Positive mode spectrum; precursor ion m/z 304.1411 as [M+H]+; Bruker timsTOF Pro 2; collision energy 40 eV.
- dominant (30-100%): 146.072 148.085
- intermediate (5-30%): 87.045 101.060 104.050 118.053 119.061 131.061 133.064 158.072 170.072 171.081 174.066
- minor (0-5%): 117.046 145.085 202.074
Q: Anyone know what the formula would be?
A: C14H17N5O3
Q: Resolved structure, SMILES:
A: Cc1c(NC(=O)C2OCCOC2C)cccc1-n1cnnn1
